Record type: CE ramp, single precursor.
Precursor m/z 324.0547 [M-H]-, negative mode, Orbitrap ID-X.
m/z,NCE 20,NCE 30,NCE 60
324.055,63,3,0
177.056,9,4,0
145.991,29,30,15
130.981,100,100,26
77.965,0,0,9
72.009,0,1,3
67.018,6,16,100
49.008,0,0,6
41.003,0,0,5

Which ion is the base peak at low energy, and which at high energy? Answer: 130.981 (C4H3O3S-) and 67.018 (C4H3O-), respectively.
formula	C14H15NO6S
smiles	COc1cccc(CC(NS(=O)(=O)c2ccoc2)C(=O)O)c1
